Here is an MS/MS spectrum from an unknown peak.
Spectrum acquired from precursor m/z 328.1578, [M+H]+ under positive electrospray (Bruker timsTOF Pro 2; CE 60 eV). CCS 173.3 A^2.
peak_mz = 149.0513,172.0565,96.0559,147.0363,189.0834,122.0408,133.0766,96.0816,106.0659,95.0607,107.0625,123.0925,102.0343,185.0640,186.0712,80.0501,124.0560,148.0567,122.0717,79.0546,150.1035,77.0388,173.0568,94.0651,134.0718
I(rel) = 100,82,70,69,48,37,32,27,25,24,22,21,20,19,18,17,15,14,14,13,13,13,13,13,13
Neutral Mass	327.1495
Fragments	189.0834 C11H10FN2+; 172.0565 C11H7FN+; 149.0513 C8H6FN2+; 147.0363 C8H4FN2+; 96.0559 C4H6N3+
Formula	C17H18FN5O
Rdbe	11
Groups	amide, aniline nitrogen, nitrile, benzene ring, piperidine, pyrazole, aryl fluoride
Smiles	CC(=O)Nc1c[nH]nc1C1CCCN(c2cccc(F)c2C#N)C1
